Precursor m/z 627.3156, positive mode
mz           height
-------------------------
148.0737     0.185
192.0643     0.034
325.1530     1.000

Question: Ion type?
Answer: [2M+Na]+
Question: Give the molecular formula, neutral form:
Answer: C17H22N2O3
Question: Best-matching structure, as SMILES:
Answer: CC1(C(=O)O)CCCN(C(=O)N2CCc3ccccc3C2)C1
Question: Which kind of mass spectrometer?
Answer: Bruker timsTOF Pro 2
Question: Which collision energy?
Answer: stepped 20/40/60 eV
Question: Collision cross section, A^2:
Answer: 239.5
